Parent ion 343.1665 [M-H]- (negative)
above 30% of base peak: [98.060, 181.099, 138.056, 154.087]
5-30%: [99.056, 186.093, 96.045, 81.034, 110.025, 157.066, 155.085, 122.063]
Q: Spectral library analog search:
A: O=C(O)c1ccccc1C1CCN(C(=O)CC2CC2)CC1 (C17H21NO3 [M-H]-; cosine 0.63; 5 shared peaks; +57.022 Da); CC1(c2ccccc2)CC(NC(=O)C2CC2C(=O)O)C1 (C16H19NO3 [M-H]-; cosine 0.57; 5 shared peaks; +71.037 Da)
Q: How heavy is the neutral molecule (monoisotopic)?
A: 344.1736
Q: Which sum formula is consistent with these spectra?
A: C19H24N2O4
Q: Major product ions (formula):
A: 186.093 C12H12NO-, 181.099 C9H13N2O2-, 154.087 C8H12NO2-, 138.056 C7H8NO2-, 99.056 C4H7N2O-, 98.060 C5H8NO-, 96.045 C5H6NO-, 81.034 C5H5O-
Q: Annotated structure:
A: C1CCCN(CC(=O)N2CCC(c3ccccc3C(=O)O)CC2)C1=O
Q: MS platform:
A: Bruker timsTOF Pro 2
Q: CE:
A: 60 eV
Q: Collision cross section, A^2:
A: 188.1
